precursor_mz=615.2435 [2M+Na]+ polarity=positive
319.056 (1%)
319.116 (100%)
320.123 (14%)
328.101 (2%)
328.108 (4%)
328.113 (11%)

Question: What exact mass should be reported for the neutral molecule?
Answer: 296.1273
Question: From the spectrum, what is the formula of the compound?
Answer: C16H16N4O2
Question: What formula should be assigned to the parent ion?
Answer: C32H32N8NaO4+
Question: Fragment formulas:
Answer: 319.116 C16H16N4NaO2+
Question: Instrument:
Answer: Bruker timsTOF Pro 2
Question: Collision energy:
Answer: 20 eV
Question: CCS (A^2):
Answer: 252.9
